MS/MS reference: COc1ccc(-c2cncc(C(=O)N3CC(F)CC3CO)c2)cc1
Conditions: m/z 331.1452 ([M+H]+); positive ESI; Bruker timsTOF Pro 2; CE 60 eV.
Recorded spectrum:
S > 30 %: 141.0575	143.0732	144.0572	154.0658	155.0730	169.0527	170.0600	171.0676	184.0763	185.0833 | M 5–30 %: 116.0621	127.0547
